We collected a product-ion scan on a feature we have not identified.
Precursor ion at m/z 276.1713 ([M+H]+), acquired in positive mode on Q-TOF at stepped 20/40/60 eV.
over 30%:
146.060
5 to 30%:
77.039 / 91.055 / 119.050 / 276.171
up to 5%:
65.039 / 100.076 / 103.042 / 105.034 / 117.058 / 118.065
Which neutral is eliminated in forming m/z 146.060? C6H14N2O. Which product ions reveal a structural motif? 100.076 = methylene-morpholinium; 91.055 = benzyl/tropylium; 77.039 = phenyl. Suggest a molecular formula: C15H21N3O2. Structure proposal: COc1ccc(CNCC2CN(C)CCO2)cc1C#N.
